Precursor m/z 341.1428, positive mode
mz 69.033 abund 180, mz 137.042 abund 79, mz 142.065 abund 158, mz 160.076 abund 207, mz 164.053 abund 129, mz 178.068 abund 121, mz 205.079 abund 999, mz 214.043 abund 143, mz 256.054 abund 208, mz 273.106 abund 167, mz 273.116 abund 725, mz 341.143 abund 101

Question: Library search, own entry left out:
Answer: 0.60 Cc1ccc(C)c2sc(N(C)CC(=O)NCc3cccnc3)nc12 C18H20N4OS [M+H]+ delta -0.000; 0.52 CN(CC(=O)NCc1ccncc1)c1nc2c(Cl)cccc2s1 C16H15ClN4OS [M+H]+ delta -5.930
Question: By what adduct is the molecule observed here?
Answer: [M+H]+
Question: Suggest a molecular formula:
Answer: C18H20N4OS
Question: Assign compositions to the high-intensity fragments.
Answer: 273.116 C14H17N4S+, 205.079 C11H13N2S+, 69.033 C4H5O+
Question: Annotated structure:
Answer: Cc1cc(C)c2nc(N(CCn3cccn3)C(=O)C3CC3)sc2c1
Question: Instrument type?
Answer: Orbitrap ID-X, MSn scans merged into one pseudo-MS2
Question: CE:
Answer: merged NCE 20/30/40/60
